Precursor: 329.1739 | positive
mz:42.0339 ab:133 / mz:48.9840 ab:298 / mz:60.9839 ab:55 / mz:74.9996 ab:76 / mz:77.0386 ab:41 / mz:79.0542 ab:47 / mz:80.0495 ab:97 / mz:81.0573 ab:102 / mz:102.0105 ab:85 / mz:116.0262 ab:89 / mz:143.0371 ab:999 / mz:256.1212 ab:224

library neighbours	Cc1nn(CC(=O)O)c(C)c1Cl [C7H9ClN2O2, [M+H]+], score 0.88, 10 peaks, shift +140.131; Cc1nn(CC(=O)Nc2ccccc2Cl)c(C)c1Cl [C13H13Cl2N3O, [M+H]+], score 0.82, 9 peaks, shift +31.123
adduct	[M+H]+
candidate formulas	C15H25ClN4O2 (+0.1 ppm), C11H23F3N6S (+2.8 ppm), C11H26FN4O4P (-2.9 ppm), C13H24N6O2S (-4.6 ppm); 21 CHNOPSFCl formulas within 5 ppm
formula	C15H25ClN4O2
fragments	256.1212 C12H19ClN3O+, 143.0371 C6H8ClN2+, 42.0339 C2H4N+
smiles	n1(CC(=O)NC(CC(C)C)C(=O)N(C)C)nc(C)c(Cl)c1C
instrument	Orbitrap ID-X, MSn scans merged into one pseudo-MS2
collision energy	merged NCE 15/20/30/40/60
